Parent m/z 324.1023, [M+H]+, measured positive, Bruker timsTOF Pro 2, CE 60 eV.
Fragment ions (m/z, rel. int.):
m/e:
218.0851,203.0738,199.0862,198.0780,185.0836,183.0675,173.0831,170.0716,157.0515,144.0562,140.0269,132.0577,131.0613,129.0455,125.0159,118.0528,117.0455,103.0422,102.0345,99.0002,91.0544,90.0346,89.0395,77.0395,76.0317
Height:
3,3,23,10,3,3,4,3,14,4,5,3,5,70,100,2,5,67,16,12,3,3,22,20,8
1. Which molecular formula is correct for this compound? C17H14ClN5
2. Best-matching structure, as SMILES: Cc1nnc2c3ccccc3c(NCc3ccccc3Cl)nn12
